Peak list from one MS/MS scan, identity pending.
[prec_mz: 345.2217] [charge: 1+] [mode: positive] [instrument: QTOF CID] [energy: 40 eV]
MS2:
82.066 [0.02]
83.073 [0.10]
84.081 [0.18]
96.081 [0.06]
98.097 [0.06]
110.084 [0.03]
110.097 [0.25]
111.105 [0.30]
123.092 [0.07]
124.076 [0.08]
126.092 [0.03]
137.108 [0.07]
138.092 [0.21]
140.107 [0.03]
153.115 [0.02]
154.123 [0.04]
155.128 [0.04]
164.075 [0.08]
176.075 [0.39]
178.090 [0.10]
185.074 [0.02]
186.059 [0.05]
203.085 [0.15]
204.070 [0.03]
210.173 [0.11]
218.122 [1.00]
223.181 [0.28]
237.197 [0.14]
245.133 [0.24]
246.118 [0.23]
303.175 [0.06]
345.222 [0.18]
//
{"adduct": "[M+H]+", "precursor_ion": "C17H33N2O3S+", "diagnostic_ions": "84.081 = tetrahydropyridinium (piperidine type)", "formula": "C17H32N2O3S", "smiles": "C1CCCCC1NC(=O)C1CCCN(CCS(=O)(=O)C(C)C)C1"}
